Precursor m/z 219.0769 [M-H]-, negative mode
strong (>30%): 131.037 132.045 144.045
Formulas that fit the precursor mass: C6H13ClN6O (+1.1 ppm), C9H14F2N2S (-1.8 ppm), C11H12N2O3 (-2.8 ppm), C6H12F4N2O2 (+3.1 ppm). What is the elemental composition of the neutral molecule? C11H12N2O3. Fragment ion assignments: 144.045 C9H6NO-; 132.045 C8H6NO-; 131.037 C8H5NO-. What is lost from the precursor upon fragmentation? C2H5NO2 (glycine) to 144.045. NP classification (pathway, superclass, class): Amino acids and Peptides; Small peptides; Aminoacids. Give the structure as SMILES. NC(Cc1c[nH]c2ccc(O)cc12)C(=O)O. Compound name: 5-hydroxy-L-tryptophan. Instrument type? Orbitrap ID-X. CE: NCE 60%.
